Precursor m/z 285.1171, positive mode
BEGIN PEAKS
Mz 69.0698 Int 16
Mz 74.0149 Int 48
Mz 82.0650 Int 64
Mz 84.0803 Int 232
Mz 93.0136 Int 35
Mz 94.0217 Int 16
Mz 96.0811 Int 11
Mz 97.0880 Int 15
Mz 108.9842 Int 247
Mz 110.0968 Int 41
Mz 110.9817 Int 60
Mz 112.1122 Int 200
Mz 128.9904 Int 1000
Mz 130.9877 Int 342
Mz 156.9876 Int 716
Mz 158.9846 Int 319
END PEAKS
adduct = [M+H]+
neutral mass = 284.1092
formula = C14H18ClFN2O
precursor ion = C14H19ClFN2O+
fragments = 156.9876 C7H3ClFO+, 128.9904 C6H3ClF+, 112.1122 C7H14N+, 108.9842 C6H2Cl+, 84.0803 C5H10N+
diagnostic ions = 84.0803 = tetrahydropyridinium (piperidine type)
smiles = CCN1CCC(NC(=O)c2ccc(F)cc2Cl)CC1
instrument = Bruker timsTOF Pro 2
collision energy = 60 eV
ccs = 161.8
